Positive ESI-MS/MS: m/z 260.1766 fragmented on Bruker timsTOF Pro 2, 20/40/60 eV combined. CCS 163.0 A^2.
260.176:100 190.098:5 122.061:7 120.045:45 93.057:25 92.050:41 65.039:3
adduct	[M+H]+
formula	C15H21N3O
fragments	190.098 C10H12N3O+; 122.061 C7H8NO+; 120.045 C7H6NO+; 93.057 C6H7N+; 92.050 C6H6N+
smiles	C(=O)(c1cccnc1C)N(CCC#N)CC(C)(C)C
